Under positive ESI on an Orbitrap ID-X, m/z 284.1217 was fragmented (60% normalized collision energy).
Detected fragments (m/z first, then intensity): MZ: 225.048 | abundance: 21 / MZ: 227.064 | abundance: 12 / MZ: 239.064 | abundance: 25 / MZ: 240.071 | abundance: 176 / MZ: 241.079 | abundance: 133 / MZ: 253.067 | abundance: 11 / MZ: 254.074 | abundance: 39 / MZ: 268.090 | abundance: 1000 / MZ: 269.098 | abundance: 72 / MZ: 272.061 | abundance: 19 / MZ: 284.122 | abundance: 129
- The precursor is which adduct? [M]+
- Formula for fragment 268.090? C15H14N3S+
- Give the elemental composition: C16H18N3S+
- Best-matching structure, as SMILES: CN(C)c1ccc2nc3ccc(=[N+](C)C)cc-3sc2c1
